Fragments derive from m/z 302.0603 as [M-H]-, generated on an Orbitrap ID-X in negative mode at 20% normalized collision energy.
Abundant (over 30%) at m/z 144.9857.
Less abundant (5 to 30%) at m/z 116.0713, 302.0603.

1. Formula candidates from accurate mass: C13H15ClFNO4 (+0.7 ppm), C8H14N7O2PS (+2.8 ppm), C10H16ClF2NO5 (-3.1 ppm), C9H16F3N3OS2 (-3.7 ppm), C9H13F4N3O2S (+3.7 ppm); 27 CHNOPSFCl formulas within 5 ppm
2. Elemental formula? C13H15ClFNO4
3. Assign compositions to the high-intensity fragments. 144.9857 C6H3ClFO-, 116.0713 C5H10NO2-
4. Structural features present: carboxylic acid; amide; benzene ring; aryl fluoride; aryl chloride
5. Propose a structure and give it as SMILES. C(CCN(C)C(=O)COc1ccc(F)cc1Cl)C(=O)O
